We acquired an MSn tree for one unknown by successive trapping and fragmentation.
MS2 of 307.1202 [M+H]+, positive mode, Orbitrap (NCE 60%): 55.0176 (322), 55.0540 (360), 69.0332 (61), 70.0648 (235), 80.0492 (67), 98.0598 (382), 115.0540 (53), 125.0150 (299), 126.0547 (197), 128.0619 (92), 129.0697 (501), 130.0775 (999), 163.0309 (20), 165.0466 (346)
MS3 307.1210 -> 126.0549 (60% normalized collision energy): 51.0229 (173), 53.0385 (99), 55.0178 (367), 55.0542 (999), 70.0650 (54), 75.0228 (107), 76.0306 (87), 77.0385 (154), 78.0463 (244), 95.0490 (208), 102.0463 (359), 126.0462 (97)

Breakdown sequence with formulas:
C16H20ClN2O2+ -(C10H12ClN)-> C6H8NO2+
- Neutral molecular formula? C16H19ClN2O2
- Tentative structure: O=C1CC(C(=O)N2CCCC2c2ccc(Cl)cc2)CCN1
